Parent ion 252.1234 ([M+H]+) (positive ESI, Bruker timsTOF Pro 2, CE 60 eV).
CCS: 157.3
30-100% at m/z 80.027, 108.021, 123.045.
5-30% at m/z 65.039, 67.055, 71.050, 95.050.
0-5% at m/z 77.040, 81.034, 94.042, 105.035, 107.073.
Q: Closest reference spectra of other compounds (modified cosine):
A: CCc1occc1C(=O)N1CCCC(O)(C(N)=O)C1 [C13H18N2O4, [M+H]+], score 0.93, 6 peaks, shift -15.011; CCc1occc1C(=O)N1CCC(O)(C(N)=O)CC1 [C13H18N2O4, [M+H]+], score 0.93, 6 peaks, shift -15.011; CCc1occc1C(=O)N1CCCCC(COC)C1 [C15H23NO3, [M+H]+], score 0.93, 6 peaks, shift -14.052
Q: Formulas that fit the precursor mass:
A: C13H17NO4 (+1.5 ppm), C10H18FNO5 (-3.1 ppm), C14H13N5 (-3.9 ppm), C14H18FNS (+6.9 ppm); 9 CHNOPSFCl formulas within 10 ppm
Q: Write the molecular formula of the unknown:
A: C13H17NO4
Q: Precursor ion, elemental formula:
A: C13H18NO4+
Q: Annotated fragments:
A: 123.045 C7H7O2+; 108.021 C6H4O2+; 95.050 C6H7O+; 80.027 C5H4O+; 71.050 C4H7O+; 67.055 C5H7+; 65.039 C5H5+
Q: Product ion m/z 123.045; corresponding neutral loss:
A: C6H11NO2
Q: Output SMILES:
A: CCc1occc1C(=O)NC1CC(CC(=O)O)C1
